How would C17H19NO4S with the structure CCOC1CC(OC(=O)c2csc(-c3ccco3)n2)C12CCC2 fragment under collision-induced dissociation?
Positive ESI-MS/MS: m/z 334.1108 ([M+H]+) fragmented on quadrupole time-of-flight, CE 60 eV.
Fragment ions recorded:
strong (>30%): 91.054 [C7H7+] 77.039 [C6H5+]
medium (5-30%): 106.029 93.070 [C7H9+] 79.054 [C6H7+] 67.054 [C5H7+] 65.039 [C5H5+]
weak (<5%): 177.995 [C8H4NO2S+] 81.070 [C6H9+]
CCS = 181.9
